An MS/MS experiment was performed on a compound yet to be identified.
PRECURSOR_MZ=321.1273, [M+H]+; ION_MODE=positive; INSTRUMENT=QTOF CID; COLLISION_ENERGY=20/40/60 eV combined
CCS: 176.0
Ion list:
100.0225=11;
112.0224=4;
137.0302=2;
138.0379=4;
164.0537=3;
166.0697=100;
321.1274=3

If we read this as [M+H]+, the neutral should be 321.1273 - 1.0073 = 320.1200 Da.
Of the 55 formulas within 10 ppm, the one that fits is C16H20N2O3S (+1.7 ppm, RDBE 8).
How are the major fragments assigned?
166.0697 C9H12NS+, loss of C7H9NO3
164.0537 C9H10NS+, loss of C7H11NO3
138.0379 C7H8NS+, loss of C9H13NO3
112.0224 C5H6NS+, loss of C11H15NO3
100.0225 C4H6NS+, loss of C12H15NO3
Substructures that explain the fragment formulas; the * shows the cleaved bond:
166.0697 *C1(c2nc(C)cs2)CCCC1
164.0537 *C1(c2nc(C)cs2)CCCC1
100.0225 *c1nc(C)cs1
Confirmed: COCc1ccc(C(=O)NC2(c3nc(C)cs3)CCCC2)o1 (C16H20N2O3S).
